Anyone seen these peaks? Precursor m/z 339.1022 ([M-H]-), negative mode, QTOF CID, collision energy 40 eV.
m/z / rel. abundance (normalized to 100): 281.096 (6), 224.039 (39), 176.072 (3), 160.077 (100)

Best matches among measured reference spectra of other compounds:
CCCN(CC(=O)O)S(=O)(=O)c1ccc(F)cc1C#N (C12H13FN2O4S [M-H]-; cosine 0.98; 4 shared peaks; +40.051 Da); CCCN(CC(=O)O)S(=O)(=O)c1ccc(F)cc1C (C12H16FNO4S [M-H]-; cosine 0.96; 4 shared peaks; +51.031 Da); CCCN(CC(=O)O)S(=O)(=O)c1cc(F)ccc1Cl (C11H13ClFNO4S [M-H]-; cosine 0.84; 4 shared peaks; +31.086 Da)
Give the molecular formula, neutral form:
C15H20N2O5S
Annotation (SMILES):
CCCN(CC(=O)O)S(=O)(=O)c1ccc2c(c1)CCCC(=O)N2
Chemical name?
2-(N-propyl-2-oxo-2,3,4,5-tetrahydro-1H-1-benzazepine-7-sulfonamido)acetic acid
